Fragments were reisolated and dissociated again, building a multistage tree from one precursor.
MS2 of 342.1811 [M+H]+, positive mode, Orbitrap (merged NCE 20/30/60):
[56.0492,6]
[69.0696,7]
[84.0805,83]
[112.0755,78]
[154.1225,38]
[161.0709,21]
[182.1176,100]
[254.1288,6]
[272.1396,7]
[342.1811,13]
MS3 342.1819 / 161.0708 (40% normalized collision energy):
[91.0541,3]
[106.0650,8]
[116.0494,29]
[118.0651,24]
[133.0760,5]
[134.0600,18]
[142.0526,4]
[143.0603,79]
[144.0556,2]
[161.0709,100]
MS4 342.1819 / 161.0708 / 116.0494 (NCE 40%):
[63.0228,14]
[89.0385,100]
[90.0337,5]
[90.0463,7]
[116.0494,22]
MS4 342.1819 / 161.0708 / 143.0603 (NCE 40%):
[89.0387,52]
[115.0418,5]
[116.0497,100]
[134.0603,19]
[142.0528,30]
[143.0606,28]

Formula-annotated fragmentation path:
C19H24N3O3+, minus C10H15NO2 gives C9H9N2O+, minus CH3NO gives C8H6N+
C19H24N3O3+, minus C10H15NO2 gives C9H9N2O+, minus H2O gives C9H7N2+
{"formula": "C19H23N3O3", "smiles": "C1CCC(C(=O)Nc2cccc3c(=O)[nH]ccc23)CN1C(=O)CCC"}
